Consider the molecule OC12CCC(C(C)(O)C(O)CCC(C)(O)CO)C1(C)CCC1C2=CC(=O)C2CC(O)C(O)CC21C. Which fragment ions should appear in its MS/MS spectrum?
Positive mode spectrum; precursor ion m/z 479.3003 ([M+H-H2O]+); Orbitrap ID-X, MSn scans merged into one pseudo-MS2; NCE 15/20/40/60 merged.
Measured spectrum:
[461.2902, 36] "C27H41O6+"; [443.2795, 40] "C27H39O5+"; [301.1802, 74] "C19H25O3+"; [163.0390, 75]; [145.0284, 33]; [135.0440, 30] "C8H7O2+"; [117.0335, 35] "C8H5O+"; [89.0385, 100] "C7H5+".
